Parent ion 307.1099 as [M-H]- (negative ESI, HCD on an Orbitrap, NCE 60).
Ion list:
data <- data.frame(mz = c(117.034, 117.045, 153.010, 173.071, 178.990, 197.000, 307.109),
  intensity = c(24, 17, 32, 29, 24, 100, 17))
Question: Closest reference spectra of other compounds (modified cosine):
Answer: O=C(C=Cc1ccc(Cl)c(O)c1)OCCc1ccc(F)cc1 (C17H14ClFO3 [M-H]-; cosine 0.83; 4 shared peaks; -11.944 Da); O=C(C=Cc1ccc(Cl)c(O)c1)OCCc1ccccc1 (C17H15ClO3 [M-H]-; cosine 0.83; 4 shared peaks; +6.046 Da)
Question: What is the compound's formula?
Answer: C17H21ClO3
Question: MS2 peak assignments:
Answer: 197.000 C9H6ClO3-, 178.990 C9H4ClO2-, 153.010 C8H6ClO-, 117.034 C8H5O-
Question: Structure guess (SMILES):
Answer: O=C(C=Cc1ccc(Cl)c(O)c1)OCCC1CCCCC1
